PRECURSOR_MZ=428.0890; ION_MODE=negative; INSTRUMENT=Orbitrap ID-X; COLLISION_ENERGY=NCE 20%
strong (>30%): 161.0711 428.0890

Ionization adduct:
[M-H]-
MONOISOTOPIC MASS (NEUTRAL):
429.0970
Possible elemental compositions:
C21H17F2N3O3S (+0.9 ppm), C15H23Cl2F2N5OS (-1.3 ppm), C18H18F3N3O4S (-1.7 ppm), C18H16ClN7O4 (+2.4 ppm), C12H18ClF2N7O6 (-2.9 ppm); 127 CHNOPSFCl formulas within 5 ppm
Assigned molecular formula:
C18H18F3N3O4S
Predicted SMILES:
Cc1nn(CCNS(=O)(=O)c2ccc(OC(F)(F)F)cc2)c(C)c1-c1ccco1
